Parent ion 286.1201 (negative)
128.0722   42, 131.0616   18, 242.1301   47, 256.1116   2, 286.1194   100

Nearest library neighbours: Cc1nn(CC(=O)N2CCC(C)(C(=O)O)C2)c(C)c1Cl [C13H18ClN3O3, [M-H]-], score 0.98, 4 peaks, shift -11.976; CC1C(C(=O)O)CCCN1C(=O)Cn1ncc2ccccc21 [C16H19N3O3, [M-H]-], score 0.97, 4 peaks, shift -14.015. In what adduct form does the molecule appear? [M-H]-. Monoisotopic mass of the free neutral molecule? 287.1270. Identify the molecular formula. C15H17N3O3. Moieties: carboxylic acid; amide; benzene ring; pyrrolidine; pyrazole. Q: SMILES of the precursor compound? CC1(C(=O)O)CCN(C(=O)Cn2ncc3ccccc32)C1. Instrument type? Bruker timsTOF Pro 2. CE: 20 eV. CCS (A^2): 168.8.
